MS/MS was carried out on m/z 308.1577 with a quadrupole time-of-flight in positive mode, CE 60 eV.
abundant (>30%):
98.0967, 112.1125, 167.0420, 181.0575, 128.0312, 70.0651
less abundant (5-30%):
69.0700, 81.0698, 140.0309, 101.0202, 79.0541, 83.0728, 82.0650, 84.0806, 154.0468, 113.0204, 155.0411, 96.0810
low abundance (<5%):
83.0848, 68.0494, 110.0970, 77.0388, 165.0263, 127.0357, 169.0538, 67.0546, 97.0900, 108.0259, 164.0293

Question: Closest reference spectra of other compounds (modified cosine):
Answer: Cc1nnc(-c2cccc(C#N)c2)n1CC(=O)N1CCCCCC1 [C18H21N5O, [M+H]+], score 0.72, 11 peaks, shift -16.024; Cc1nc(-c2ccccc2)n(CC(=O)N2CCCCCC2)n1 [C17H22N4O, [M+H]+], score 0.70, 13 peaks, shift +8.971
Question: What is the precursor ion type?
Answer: [M+H-H2O]+
Question: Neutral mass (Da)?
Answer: 325.1602
Question: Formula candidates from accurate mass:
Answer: C9H21F2N9S (+0.4 ppm), C16H21F2N3O2 (+2.5 ppm), C11H19F4N7 (-8.7 ppm); 30 CHNOPSFCl formulas within 10 ppm
Question: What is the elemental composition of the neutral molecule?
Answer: C16H21F2N3O2
Question: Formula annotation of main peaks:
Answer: 181.0575 C9H7F2N2+, 167.0420 C8H5F2N2+, 128.0312 C6H4F2N+, 112.1125 C7H14N+, 98.0967 C6H12N+
Question: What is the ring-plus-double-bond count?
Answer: 7
Question: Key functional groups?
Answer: amide, aniline nitrogen, benzene ring, piperidine, aryl fluoride
Question: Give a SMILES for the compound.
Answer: CC(=O)Nc1cc(F)c(F)cc1NCC(=O)N1CCCC(C)C1
